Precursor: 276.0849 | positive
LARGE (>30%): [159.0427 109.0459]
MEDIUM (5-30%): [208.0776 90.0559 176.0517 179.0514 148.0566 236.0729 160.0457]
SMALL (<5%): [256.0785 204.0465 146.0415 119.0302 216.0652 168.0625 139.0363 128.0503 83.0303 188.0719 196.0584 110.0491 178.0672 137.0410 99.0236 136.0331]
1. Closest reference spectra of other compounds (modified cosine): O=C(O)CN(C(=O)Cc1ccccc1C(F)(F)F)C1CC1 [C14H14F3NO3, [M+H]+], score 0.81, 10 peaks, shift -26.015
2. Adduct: [M+H]+
3. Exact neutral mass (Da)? 275.0769
4. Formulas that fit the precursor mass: C7H16ClF2N5S (-2.5 ppm), C12H12F3NO3 (+2.5 ppm), C10H17N3O2S2 (+5.1 ppm), C9H16F3NO3S (-9.7 ppm), C10H12ClF2N5 (+9.8 ppm); 31 CHNOPSFCl formulas within 10 ppm
5. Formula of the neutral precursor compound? C12H12F3NO3
6. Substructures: ester; amide; methoxy; benzene ring; trifluoromethyl
7. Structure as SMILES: COC(=O)CNC(=O)Cc1ccccc1C(F)(F)F
8. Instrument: Bruker timsTOF Pro 2
9. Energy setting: stepped 20/40/60 eV
10. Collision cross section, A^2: 152.9
